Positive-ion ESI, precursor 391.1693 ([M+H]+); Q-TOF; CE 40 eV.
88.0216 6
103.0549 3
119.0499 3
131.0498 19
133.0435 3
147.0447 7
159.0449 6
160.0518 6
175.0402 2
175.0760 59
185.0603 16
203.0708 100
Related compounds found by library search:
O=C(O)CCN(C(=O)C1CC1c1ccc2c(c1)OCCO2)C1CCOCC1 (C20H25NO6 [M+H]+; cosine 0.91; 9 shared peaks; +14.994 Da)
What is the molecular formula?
C20H26N2O4S
Major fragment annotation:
203.0708 C12H11O3+; 185.0603 C12H9O2+; 175.0760 C11H11O2+; 147.0447 C9H7O2+; 131.0498 C9H7O+
How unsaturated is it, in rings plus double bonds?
9
Candidate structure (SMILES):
CC(C)(C)NC(=O)C1CSCN1C(=O)C1CC1c1ccc2c(c1)OCCO2
